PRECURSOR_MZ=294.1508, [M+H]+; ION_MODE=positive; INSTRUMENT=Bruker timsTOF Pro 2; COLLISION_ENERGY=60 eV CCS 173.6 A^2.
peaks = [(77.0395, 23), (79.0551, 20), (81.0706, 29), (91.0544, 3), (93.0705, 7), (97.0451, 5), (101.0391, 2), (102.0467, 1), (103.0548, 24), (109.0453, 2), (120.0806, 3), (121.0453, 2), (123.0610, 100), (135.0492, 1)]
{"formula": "C16H20FNO3", "fragments": "123.0610 C8H8F+, 120.0806 C8H10N+, 103.0548 C8H7+, 97.0451 C6H6F+, 91.0544 C7H7+, 81.0706 C6H9+", "smiles": "Cc1ccc(F)c(CC(=O)NC2CCC(C(=O)O)CC2)c1"}
